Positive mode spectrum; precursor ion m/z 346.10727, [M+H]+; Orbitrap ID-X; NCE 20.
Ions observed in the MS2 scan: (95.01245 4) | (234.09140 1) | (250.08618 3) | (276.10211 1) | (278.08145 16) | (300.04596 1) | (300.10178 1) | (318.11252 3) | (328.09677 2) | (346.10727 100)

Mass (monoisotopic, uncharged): 345.1001
Deduce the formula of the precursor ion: C21H16NO4+
m/z 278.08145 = C17H12NO3+
Anyone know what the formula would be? C21H15NO4
Sum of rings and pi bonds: 15
Q: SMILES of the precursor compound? N(C(=O)c1ccco1)c1ccc(-c2cc3ccccc3oc2=O)c(C)c1
